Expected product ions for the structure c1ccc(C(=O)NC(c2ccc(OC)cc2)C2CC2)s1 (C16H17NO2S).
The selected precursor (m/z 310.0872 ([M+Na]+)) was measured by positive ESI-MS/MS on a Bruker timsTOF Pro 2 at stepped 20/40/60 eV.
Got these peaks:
91.054|8% = C7H7+
91.056|2%
103.054|3% = C8H7+
107.050|3% = C7H7O+
117.071|5% = C9H9+
121.064|5% = C8H9O+
129.071|4%
130.076|3%
131.050|3%
131.088|4%
146.074|10% = C10H10O+
161.096|61% = C11H13O+
310.087|100% = C16H17NNaO2S+
